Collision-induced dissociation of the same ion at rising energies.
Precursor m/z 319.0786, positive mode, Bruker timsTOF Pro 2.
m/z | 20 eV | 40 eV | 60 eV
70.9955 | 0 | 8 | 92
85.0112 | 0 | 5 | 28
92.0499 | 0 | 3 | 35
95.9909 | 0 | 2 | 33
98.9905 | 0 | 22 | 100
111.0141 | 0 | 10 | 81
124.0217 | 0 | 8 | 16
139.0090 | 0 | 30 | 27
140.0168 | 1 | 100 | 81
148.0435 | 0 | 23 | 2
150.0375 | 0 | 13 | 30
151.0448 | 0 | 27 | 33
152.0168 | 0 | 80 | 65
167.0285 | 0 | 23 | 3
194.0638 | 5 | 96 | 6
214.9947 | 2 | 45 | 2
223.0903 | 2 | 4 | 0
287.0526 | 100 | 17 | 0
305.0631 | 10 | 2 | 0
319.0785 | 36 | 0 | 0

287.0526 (C11H15N2O3S2+) dominates at low energy and 98.9905 (C4H3OS+) at high energy.
1. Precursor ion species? [M+H]+
2. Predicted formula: C12H18N2O4S2
3. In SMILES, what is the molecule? O=S(=O)(NCCc1nc(C(=O)OC)c(C)s1)C1(C)CC1
4. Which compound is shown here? methyl 5-methyl-2-[2-(1-methylcyclopropanesulfonamido)ethyl]-1,3-thiazole-4-carboxylate
